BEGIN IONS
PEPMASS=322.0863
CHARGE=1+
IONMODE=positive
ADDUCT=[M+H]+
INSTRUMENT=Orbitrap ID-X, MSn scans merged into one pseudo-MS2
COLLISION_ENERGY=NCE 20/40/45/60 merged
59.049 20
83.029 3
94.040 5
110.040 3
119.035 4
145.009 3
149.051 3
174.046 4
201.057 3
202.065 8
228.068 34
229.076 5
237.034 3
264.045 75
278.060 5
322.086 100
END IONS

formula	C14H13ClFN5O
smiles	COCCn1cnc2c(Nc3ccc(Cl)c(F)c3)ncnc21
